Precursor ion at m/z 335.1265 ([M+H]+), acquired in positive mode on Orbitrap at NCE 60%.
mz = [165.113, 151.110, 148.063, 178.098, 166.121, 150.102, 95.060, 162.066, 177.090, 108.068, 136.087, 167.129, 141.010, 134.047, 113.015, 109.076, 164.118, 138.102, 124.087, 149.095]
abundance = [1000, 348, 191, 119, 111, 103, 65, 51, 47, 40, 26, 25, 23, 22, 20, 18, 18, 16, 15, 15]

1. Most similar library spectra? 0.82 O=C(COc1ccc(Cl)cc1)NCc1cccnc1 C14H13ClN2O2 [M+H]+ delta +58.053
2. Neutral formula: C16H19ClN4O2
3. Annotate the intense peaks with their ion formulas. 178.098 C9H12N3O+; 166.121 C8H14N4+; 165.113 C8H13N4+; 151.110 C8H13N3+; 150.102 C8H12N3+
4. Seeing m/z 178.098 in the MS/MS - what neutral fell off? C7H8ClNO
5. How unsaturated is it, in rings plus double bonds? 9
6. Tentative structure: Cc1cc(CNC(=O)COc2ccc(Cl)cc2)nc(N(C)C)n1
